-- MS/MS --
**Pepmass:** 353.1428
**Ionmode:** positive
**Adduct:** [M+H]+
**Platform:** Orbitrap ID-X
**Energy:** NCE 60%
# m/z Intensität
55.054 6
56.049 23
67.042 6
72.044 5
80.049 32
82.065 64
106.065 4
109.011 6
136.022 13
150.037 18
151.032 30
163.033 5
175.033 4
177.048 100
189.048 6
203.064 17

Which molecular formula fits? C19H20N4OS
Which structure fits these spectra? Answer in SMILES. O=C(CN1CCN(c2nc3ccccc3s2)CC1)Nc1ccccc1
